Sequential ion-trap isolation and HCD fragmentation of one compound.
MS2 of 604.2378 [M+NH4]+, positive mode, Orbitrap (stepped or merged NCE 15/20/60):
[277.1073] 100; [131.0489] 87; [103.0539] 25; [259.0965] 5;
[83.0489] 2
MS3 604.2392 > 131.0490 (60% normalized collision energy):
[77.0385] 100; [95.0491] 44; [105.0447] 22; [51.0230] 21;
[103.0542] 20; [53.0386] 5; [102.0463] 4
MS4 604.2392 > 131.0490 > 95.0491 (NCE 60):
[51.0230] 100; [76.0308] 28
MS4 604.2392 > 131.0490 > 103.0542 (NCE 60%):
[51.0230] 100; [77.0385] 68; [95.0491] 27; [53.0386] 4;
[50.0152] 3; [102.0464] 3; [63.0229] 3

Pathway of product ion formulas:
C30H38NO12+ -(C21H31NO11)-> C9H7O+ -(C3)-> C6H7O+
C30H38NO12+ -(C21H31NO11)-> C9H7O+ -(CO)-> C8H7+
- Formula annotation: C30H34O12
- Class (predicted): Cinnamic acids and derivatives / Cinnamic acid esters
- 2D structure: c1ccccc1C=CC(=O)OC1OC(COC2OC(C)C(O)C(OC(=O)C=Cc3ccccc3)C2O)C(O)C(O)C1O
